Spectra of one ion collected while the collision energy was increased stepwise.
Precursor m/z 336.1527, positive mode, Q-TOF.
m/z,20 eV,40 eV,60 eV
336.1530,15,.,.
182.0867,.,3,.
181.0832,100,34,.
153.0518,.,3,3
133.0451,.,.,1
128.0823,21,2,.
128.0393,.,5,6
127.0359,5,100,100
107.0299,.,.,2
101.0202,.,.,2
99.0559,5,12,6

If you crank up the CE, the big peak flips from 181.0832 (C11H11F2+) to 127.0359 (C7H5F2+).
{"adduct": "[M+H]+", "fragments": "181.0832 C11H11F2+; 128.0823 C5H10N3O+; 127.0359 C7H5F2+; 99.0559 C4H7N2O+", "formula": "C17H19F2N3O2", "smiles": "CCc1nnc(CNC(=O)C2(c3cc(F)cc(F)c3)CCCC2)o1"}
